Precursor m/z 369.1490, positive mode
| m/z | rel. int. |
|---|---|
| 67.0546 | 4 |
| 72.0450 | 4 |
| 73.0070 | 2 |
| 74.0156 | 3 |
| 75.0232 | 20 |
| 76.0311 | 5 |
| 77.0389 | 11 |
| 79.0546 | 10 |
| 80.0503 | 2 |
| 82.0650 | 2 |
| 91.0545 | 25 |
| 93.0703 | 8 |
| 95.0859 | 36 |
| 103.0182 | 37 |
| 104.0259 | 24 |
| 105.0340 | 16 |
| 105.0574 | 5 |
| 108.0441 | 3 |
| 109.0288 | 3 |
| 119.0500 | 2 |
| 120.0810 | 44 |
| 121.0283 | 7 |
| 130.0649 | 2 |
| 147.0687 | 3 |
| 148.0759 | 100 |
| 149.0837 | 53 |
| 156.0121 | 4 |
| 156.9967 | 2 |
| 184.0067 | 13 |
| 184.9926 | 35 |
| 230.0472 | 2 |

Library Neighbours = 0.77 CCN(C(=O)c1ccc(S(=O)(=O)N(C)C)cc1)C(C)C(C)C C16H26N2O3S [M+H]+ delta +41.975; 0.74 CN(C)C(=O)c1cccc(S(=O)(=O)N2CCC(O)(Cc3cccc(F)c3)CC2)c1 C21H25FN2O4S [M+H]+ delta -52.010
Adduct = [M+H]+
Neutral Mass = 368.1406
Formula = C17H24N2O5S
Precursor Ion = C17H25N2O5S+
Smiles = CN(C)C(=O)c1cccc(S(=O)(=O)NCC2CCC(C(=O)O)CC2)c1
Instrument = Bruker timsTOF Pro 2
Collision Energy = 60 eV
Ccs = 180.2
